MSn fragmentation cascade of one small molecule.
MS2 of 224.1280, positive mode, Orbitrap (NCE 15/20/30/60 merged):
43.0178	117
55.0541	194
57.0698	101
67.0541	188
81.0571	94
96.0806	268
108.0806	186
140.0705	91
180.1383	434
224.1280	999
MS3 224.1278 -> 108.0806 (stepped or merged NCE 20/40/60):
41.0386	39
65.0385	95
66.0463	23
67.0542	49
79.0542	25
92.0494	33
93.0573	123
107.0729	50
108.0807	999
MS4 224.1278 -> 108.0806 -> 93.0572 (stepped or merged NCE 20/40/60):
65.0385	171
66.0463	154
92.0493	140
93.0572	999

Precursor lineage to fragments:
C12H18NO3+ -(C5H8O3)-> C7H10N+ -(CH3)-> C6H7N+
adduct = [M+H]+
formula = C12H17NO3
smiles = Cc1cc(C(=O)O)c(C)n1C1CCOCC1
